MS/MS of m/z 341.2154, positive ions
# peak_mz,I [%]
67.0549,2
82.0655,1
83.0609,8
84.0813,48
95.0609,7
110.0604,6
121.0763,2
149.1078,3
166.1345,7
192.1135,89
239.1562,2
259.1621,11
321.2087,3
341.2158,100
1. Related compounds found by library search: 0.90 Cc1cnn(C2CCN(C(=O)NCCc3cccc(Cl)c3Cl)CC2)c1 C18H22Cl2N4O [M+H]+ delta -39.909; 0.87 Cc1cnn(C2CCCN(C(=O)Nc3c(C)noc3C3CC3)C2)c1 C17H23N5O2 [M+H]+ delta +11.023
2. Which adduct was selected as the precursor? [M+H]+
3. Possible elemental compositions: C17H26F2N4O (+1.9 ppm), C17H29FN4S (-4.6 ppm), C11H29ClN8O2 (-6.1 ppm), C14H30F2N4OS (-8.0 ppm), C16H28N4O4 (-8.6 ppm); 27 CHNOPSFCl formulas within 10 ppm
4. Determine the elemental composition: C17H26F2N4O
5. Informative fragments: 84.0813 = tetrahydropyridinium (piperidine type)
6. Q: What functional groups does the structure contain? urea, piperidine, pyrazole
7. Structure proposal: Cc1cnn(C2CCCN(C(=O)NCC3CCC(F)(F)CC3)C2)c1
8. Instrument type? Bruker timsTOF Pro 2
9. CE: 20/40/60 eV combined
10. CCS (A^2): 181.2
